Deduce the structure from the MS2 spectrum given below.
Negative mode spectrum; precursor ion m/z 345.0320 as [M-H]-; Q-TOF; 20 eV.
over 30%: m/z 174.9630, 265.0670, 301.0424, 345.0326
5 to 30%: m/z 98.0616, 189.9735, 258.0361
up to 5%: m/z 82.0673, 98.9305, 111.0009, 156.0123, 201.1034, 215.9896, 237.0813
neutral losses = CO2 (carbon dioxide) to 301.0424
formula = C13H15ClN2O5S
smiles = NC(=O)C1CCCN(S(=O)(=O)c2ccc(C(=O)O)cc2Cl)C1
